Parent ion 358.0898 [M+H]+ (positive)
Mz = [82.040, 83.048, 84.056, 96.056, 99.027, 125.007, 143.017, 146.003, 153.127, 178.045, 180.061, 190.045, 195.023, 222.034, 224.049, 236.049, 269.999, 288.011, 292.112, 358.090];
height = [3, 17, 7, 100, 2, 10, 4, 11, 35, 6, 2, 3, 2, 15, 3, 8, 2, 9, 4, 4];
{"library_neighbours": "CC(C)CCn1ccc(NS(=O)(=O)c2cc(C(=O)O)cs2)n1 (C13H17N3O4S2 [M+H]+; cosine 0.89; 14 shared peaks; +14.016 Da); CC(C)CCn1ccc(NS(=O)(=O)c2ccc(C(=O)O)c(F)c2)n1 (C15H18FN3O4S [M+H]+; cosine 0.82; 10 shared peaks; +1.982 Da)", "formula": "C14H19N3O4S2", "smiles": "Cc1cc(S(=O)(=O)Nc2ccn(CCC(C)C)n2)sc1C(=O)O", "instrument": "Bruker timsTOF Pro 2", "collision_energy": "40 eV", "ccs": "184.3"}
